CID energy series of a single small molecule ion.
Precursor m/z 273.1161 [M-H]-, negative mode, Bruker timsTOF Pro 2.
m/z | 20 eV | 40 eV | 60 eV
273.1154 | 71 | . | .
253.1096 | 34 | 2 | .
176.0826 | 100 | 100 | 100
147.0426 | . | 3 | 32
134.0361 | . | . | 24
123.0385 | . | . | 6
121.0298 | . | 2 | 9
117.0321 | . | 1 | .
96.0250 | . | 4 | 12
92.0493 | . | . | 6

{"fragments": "253.1096 C14H13N4O-; 176.0826 C9H10N3O-; 147.0426 C7H5N3O-; 134.0361 C6H4N3O-; 96.0250 C5H3FN-", "formula": "C14H15FN4O", "smiles": "O=C(Nc1cc(C2CCCC2)[nH]n1)c1ncccc1F"}
